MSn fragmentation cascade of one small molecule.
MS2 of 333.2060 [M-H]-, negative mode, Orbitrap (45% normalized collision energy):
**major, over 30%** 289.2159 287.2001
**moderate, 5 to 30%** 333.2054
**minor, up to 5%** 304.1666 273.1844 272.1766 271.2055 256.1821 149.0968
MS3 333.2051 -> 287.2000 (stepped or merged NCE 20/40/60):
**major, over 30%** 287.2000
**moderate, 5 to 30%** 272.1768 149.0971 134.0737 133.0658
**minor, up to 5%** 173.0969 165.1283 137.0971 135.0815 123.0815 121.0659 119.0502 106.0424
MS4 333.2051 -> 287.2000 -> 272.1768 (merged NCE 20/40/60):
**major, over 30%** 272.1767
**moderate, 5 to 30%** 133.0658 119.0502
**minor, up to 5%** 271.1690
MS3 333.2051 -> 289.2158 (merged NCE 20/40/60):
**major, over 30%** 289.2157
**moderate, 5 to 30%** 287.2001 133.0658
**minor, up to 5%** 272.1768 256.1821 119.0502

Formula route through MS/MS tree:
C20H29O4- -(CH2O2)-> C19H27O2- -(CH3)-> C18H24O2-
C20H29O4- -(CO2)-> C19H29O2-
FORMULA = C20H30O4
CLASS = Organoheterocyclic compounds / Naphthofurans
SMILES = OC1CCC(C)(C)C2CCC3C(C)C4=CC(=O)OC4(O)CC3C12C
